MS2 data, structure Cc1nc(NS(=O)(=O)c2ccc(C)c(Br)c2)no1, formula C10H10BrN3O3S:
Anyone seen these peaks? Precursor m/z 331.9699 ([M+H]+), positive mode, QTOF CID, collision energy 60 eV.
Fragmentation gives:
63.024,4%
77.039,2%
78.048,4%
89.039,66%
90.047,100%
91.054,5%
104.050,4%
110.018,4%
131.061,5%
146.072,28%
168.965,20%
CCS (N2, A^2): 158.4
